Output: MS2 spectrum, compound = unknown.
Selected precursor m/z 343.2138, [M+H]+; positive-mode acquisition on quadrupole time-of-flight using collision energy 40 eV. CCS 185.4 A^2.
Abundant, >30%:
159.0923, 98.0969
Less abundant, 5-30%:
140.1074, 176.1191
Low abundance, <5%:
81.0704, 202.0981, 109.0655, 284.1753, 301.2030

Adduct [M+H]+ -> M = 343.2138 - 1.0073 = 342.2065 Da
Elemental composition C19H26N4O2 (+2.8 ppm, RDBE 9), picked from 33 formulas within 10 ppm.
Sub-formulas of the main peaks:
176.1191 C10H14N3+, loss of C9H13NO2
159.0923 C10H11N2+, loss of C9H16N2O2
140.1074 C8H14NO+, loss of C11H13N3O
98.0969 C6H12N+, loss of C13H15N3O2
Bond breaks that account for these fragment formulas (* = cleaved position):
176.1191 *NCc1nc2cc(C)ccc2n1C
159.0923 *Cc1nc2cc(C)ccc2n1C
140.1074 *C1(NC(C)=O)CCCCC1
98.0969 *NC1(*)CCCCC1
It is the C19H26N4O2 compound drawn as CC(=O)NC1(C(=O)NCc2nc3cc(C)ccc3n2C)CCCCC1.
